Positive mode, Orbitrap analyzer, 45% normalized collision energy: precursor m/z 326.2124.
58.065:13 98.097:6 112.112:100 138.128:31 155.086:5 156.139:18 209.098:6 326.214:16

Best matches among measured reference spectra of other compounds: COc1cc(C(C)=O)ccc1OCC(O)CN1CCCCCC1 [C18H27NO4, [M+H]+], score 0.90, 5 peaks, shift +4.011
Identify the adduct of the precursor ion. [M+H]+
Monoisotopic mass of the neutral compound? 325.2042
Formula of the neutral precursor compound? C21H27NO2
What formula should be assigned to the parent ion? C21H28NO2+
Assigned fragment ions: 209.098 C15H13O+, 156.139 C9H18NO+, 138.128 C9H16N+, 112.112 C7H14N+, 58.065 C3H8N+
Structure, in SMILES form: OC(COc1ccccc1-c1ccccc1)CN1CCCCCC1
